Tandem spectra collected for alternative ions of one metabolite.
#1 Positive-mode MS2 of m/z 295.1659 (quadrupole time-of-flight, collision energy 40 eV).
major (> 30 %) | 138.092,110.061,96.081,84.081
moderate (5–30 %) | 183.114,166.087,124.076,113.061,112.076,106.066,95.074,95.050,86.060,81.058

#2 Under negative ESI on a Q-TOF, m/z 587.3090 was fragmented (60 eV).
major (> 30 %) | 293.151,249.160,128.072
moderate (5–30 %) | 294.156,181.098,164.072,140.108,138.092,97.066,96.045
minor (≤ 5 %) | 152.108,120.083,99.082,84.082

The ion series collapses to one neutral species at 294.1586 from 295.1659 as [M+H]+; 294.1581 from 587.3090 as [2M-H]-.
- Identify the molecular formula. C15H22N2O4
- Fragment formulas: from the [2M-H]- precursor, 293.151 C15H21N2O4-, 249.160 C14H21N2O2-, 181.098 C9H13N2O2-, 138.092 C8H12NO-, 128.072 C6H10NO2-
- SMILES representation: Cc1noc(C)c1CC(C)C(=O)NC(C)(C(=O)O)C1CC1
